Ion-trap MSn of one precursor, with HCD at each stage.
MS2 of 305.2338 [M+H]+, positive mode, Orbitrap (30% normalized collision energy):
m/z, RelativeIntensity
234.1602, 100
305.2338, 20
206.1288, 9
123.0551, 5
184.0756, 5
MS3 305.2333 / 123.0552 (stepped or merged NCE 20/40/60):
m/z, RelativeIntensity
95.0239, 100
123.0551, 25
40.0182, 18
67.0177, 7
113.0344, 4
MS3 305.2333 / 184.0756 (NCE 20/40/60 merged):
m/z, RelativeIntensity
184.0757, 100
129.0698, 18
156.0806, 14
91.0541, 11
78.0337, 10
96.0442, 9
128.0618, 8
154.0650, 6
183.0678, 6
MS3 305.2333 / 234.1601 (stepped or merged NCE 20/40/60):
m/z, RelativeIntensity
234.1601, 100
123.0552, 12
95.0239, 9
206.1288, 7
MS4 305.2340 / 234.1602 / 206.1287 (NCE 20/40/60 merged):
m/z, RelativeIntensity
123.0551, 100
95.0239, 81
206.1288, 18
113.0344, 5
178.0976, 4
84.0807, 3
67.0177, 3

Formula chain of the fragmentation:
C17H29N4O+, minus C11H22N2 gives C6H7N2O+
C17H29N4O+, minus C4H9N gives C13H20N3O+, minus C2H4 gives C11H16N3O+
Which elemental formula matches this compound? C17H28N4O. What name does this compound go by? 1-(1-ETHYL-1H-PYRAZOLE-5-CARBONYL)-2-[2-(PYRROLIDIN-1-YL)ETHYL]PIPERIDINE. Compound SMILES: CCn1nccc1C(=O)N1CCCCC1CCN1CCCC1.
